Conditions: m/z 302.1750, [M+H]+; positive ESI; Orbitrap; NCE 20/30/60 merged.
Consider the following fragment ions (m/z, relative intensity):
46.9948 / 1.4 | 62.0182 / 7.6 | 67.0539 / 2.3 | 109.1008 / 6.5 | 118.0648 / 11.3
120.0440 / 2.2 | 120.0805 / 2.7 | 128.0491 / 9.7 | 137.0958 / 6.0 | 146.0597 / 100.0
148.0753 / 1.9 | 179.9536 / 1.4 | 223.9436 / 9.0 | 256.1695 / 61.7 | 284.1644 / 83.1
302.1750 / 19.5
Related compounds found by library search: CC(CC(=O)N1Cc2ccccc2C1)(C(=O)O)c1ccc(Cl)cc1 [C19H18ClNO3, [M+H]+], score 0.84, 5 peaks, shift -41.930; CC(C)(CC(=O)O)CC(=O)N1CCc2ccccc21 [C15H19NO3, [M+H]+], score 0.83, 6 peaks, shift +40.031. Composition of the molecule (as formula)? C18H23NO3. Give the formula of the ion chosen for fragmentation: C18H24NO3+. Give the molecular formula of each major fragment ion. 284.1644 C18H22NO2+, 256.1695 C17H22NO+, 146.0597 C9H8NO+. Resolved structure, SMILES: CC1(C(=O)O)CCC(C(=O)N2CCc3ccccc32)C1(C)C.
